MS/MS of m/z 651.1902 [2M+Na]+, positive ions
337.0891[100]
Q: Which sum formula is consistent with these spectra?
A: C13H13F3N4O2
Q: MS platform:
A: Bruker timsTOF Pro 2
Q: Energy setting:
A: 60 eV
Q: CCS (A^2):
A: 222.9
